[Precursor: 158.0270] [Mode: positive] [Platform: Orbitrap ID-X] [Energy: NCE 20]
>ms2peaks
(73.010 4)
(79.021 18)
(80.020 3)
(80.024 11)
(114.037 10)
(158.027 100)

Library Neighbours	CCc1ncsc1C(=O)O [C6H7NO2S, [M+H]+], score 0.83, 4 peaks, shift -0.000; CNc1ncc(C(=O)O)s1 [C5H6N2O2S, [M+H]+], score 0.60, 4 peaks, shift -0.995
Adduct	[M+H]+
Neutral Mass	157.0197
Formula	C6H7NO2S
Fragments	114.037 C5H8NS+
Smiles	Cc1nc(C)c(C(=O)O)s1
